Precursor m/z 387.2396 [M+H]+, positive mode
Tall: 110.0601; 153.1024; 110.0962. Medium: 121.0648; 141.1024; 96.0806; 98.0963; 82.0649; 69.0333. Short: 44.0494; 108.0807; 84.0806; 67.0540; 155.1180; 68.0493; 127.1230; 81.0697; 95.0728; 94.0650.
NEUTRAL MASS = 386.2318
CANDIDATE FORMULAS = C14H36ClN6O2P (-0.7 ppm), C20H38Cl2F2 (+1.2 ppm), C21H30N4O3 (+1.4 ppm), C19H35N2O4P (-2.9 ppm), C13H34N6O5S (+3.1 ppm); 26 CHNOPSFCl formulas within 5 ppm
FORMULA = C21H30N4O3
DIAGNOSTIC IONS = 84.0806 = tetrahydropyridinium (piperidine type)
RDBE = 9
SMILES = Cc1nc(CN2CCC(CNC(=O)NCc3cccc(CO)c3)CC2)oc1C
INSTRUMENT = Orbitrap ID-X
COLLISION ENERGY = 60% (normalized)
